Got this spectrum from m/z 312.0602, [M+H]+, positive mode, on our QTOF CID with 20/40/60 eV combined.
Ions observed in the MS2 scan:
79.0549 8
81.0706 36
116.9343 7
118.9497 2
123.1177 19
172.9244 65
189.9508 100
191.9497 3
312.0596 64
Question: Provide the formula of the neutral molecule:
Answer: C14H18BrNO2
Question: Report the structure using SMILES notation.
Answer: C12CCC(C1)CC2C(C)NC(=O)c1ccc(Br)o1
